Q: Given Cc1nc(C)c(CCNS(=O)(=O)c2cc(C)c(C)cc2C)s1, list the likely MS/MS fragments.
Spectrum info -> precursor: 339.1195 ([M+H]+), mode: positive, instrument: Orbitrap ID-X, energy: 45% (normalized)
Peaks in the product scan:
+++ over 30%: 119.085,137.096,140.053,147.092. ++ 5 to 30%: 91.054,99.026,117.070,126.037,127.045,183.048,339.119. + up to 5%: 65.038.
